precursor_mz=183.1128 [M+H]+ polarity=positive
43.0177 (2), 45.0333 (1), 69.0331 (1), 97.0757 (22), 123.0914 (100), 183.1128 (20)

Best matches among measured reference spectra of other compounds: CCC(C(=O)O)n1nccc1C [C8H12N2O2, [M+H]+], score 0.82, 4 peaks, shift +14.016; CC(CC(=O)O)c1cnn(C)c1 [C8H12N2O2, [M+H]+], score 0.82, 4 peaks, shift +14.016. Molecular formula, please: C9H14N2O2. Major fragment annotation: 123.0914 C7H11N2+, 97.0757 C5H9N2+. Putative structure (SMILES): Cc1n[nH]c(C)c1C(C)CC(=O)O. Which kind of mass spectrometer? Orbitrap ID-X. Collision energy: 30% (normalized).
